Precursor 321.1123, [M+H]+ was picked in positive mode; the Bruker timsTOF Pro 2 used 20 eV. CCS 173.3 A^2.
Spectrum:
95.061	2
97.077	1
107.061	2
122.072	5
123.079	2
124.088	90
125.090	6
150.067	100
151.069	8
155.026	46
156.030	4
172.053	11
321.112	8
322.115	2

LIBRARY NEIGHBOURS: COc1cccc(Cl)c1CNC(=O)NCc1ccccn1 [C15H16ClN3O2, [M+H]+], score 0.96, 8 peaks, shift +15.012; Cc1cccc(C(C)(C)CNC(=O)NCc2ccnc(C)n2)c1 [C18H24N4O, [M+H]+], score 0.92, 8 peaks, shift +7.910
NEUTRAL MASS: 320.1040
CANDIDATE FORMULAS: C15H17ClN4O2 (+3.2 ppm), C8H19F3N6S2 (-4.5 ppm), C13H18F6S (+5.3 ppm), C18H15F3O2 (+8.2 ppm), C12H18ClF5N2 (-8.9 ppm); 67 CHNOPSFCl formulas within 10 ppm
FORMULA: C15H17ClN4O2
PRECURSOR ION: C15H18ClN4O2+
SMILES: C(NC(=O)NCc1ccnc(C)n1)c1c(Cl)cccc1OC
NAME: 3-[(2-chloro-6-methoxyphenyl)methyl]-1-[(2-methylpyrimidin-4-yl)methyl]urea
